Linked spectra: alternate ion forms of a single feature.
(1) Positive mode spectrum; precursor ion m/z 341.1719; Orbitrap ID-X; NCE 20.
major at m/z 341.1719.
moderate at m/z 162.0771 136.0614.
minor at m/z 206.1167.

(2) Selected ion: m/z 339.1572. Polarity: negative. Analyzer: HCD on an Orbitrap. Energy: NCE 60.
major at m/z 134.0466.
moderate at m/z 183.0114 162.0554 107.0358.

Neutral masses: 340.1646 from 341.1719 as [M+H]+; 340.1645 from 339.1572 as [M-H]-.
formula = C17H20N6O2
fragments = from the [M-H]- precursor, 162.0554 C9H8NO2-, 134.0466 C5H4N5-
smiles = COc1c(C)ccc(NC(=O)C(C)n2cnc3c(N)ncnc32)c1C
